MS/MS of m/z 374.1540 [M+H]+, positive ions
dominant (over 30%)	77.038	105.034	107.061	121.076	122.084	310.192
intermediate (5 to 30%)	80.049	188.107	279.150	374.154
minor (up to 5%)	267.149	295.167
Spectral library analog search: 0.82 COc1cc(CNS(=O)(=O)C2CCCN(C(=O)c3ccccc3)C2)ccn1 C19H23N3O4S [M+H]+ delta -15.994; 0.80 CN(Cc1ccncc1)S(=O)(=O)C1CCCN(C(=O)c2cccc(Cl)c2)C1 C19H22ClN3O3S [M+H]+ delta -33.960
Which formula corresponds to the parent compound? C19H23N3O3S
Which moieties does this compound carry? amide; sulfonamide; benzene ring; pyridine; piperidine
Inferred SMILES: CN(Cc1ccncc1)S(=O)(=O)C1CCCN(C(=O)c2ccccc2)C1
Instrument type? Bruker timsTOF Pro 2
Energy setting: stepped 20/40/60 eV
CCS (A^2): 181.8
